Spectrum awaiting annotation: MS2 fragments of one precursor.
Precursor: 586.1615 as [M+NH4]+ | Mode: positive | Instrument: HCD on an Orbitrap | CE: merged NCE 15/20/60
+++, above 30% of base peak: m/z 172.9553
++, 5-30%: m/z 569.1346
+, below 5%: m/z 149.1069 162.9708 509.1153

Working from [M+NH4]+: M = 586.1615 - 18.0338 = 568.1277 Da.
5 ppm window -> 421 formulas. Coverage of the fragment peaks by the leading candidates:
C18H24Cl2F2N10O5 +0.1 ppm, 100%
C23H25FN4O10S +0.2 ppm, 100%
C28H26Cl2N4O5 -0.6 ppm, 100%
The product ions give C28H26Cl2N4O5 and C18H24Cl2F2N10O5 the same support; formula: C28H26Cl2N4O5 (-0.6 ppm, RDBE 17).
Proposed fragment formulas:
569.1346 C28H27Cl2N4O5+, loss of ammonia from the adduct (H3N)
509.1153 C26H23Cl2N4O3+, loss of C2H7NO2
172.9553 C7H3Cl2O+, loss of C21H27N5O4
Observed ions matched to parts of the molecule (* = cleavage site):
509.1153 *C(Cc1ccc(-n2c(=O)c3cc(N(C)C)ccc3n(C)c2=O)cc1)NC(=O)c1c(Cl)cccc1Cl
172.9553 *C(=O)c1c(Cl)cccc1Cl
The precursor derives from Carotegrast methyl (C28H26Cl2N4O5), SMILES c1ccc(Cl)c(C(=O)NC(Cc2ccc(-n3c(=O)c4cc(N(C)C)ccc4n(C)c3=O)cc2)C(=O)OC)c1Cl.
